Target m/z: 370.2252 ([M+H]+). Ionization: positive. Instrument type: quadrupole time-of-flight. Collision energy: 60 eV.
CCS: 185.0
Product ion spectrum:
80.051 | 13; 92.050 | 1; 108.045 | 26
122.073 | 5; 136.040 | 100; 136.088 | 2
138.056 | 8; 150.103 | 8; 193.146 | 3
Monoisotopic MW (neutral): 369.2165. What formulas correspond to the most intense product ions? 136.040 C7H6NO2+, 108.045 C6H6NO+, 80.051 C5H6N+. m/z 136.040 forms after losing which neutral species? C13H22N4. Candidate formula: C20H27N5O2. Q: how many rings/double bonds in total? 10. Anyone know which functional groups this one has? amide; aniline nitrogen; pyridine. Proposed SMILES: CCCOc1nc(C)ccc1C(=O)N1CCCN(c2ccc(C)nn2)CC1.
